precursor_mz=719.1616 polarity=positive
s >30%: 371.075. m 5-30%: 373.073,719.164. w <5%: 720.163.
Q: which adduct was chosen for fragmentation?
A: [2M+Na]+
Q: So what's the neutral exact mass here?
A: 348.0856
Q: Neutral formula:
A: C16H14F2N4OS
Q: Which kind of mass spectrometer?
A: Bruker timsTOF Pro 2
Q: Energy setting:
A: 20 eV
Q: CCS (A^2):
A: 241.0
